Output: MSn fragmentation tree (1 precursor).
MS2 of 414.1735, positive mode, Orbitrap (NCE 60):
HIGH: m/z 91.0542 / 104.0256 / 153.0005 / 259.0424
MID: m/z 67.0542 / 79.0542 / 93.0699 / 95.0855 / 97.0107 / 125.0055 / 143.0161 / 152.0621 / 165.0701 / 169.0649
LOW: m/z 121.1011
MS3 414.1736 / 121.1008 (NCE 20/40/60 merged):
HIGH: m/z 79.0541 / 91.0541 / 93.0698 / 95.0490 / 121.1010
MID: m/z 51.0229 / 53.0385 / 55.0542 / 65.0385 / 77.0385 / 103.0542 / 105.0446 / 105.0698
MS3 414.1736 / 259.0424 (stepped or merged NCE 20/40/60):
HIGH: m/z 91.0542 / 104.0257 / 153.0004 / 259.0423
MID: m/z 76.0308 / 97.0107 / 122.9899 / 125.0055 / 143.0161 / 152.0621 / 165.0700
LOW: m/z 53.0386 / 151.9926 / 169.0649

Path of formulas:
C23H28NO4S+, minus C14H15NO4S gives C9H13+
C23H28NO4S+, minus C9H17NO gives C14H11O3S+
{"adduct": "[M+H]+", "formula": "C23H27NO4S", "smiles": "CC1(CNC(=O)c2cccc(S(=O)(=O)Cc3ccccc3)c2)CCOC1C1CC1"}
